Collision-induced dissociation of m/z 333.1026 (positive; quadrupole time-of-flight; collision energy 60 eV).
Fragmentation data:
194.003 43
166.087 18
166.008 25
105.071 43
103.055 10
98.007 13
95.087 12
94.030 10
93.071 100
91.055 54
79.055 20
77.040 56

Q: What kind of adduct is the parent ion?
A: [M+H]+
Q: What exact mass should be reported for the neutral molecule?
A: 332.0943
Q: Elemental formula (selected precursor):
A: C15H17N4O3S+
Q: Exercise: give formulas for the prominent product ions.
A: 194.003 C7H4N3O2S+; 166.087 C9H12NO2+; 166.008 C6H4N3OS+; 105.071 C8H9+; 93.071 C7H9+; 91.055 C7H7+; 79.055 C6H7+; 77.040 C6H5+
Q: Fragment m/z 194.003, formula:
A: C7H4N3O2S+
Q: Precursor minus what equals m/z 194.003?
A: C8H13NO
Q: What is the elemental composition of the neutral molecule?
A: C15H16N4O3S
Q: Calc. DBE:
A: 10
Q: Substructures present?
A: alcohol; urea; pyrrolidine; furan
Q: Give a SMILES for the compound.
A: C(=O)(Nc1nnc(-c2ccco2)s1)N1CC2CC3CC2C1C3O
